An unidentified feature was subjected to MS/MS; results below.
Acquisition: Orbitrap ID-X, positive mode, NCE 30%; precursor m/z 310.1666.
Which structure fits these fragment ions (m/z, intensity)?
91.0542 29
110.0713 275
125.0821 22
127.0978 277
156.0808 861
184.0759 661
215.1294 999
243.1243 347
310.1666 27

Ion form [M+H]+; neutral M computed as 310.1666 - 1.0073 = 309.1593.
Considering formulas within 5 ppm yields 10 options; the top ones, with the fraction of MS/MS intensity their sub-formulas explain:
C9H21ClFN9 +0.2 ppm, 99%
C17H19N5O +1.2 ppm, 100%
C14H20FN5O2 -2.5 ppm, 71%
C9H23N7O3S +3.3 ppm, 99%
C15H24N3O2P -4.2 ppm, 34%
Result: C17H19N5O (+1.2 ppm, RDBE 11). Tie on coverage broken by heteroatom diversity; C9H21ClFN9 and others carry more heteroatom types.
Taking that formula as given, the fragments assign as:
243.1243 C13H15N4O+, loss of C4H5N
215.1294 C12H15N4+, loss of C5H5NO
184.0759 C12H10NO+, loss of C5H10N4
156.0808 C11H10N+, loss of C6H10N4O
127.0978 C5H11N4+, loss of C12H9NO
110.0713 C5H8N3+, loss of C12H12N2O
Matched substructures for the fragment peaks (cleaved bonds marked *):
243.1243 *C(C(=O)NCCc1ncn(C)n1)c1ccccc1
184.0759 *C(=O)C(c1ccccc1)n1cccc1
156.0808 *C(c1ccccc1)n1cccc1
127.0978 *NCCc1ncn(C)n1
The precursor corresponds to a C17H19N5O species with structure Cn1cnc(CCNC(=O)C(c2ccccc2)n2cccc2)n1.
